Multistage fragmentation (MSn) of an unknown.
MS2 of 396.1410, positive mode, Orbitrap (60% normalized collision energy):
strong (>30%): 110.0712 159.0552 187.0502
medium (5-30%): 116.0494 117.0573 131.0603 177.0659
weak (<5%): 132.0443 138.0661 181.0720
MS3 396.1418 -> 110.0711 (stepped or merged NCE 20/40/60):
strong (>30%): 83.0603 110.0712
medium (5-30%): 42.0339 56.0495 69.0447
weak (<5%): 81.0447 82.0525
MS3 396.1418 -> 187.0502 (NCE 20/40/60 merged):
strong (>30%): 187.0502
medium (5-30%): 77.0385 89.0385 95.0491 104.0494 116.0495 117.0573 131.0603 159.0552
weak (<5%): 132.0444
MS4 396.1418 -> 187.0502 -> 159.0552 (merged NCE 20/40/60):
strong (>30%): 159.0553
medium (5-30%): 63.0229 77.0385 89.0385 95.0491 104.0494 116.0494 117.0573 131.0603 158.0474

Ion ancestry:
C18H18N7O4+ -(C13H10N4O4)-> C5H8N3+
C18H18N7O4+ -(C8H11N5O2)-> C10H7N2O2+ -(CO)-> C9H7N2O+
1. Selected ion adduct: [M+H]+
2. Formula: C18H17N7O4
3. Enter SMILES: Cn1ccnc1C1(CNC(=O)c2ccc(-n3cc[nH]c3=O)cc2)NC(=O)NC1=O
